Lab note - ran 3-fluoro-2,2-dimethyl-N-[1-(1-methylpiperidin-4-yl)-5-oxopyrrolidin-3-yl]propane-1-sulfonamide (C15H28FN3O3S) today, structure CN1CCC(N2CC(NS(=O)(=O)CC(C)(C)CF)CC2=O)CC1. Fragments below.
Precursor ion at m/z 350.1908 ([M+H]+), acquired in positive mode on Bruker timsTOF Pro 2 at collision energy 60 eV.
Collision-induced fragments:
Ion m/z	rel. int.	label
70.0658	27	C4H8N+
80.0507	3
81.0579	2	C5H7N+
82.0660	7	C5H8N+
83.0734	7	C5H9N+
84.0450	3	C4H6NO+
94.0659	22
95.0611	3
96.0814	29	C6H10N+
98.0969	100	C6H12N+
122.0605	15	C7H8NO+
150.0919	8
CCS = 178.6
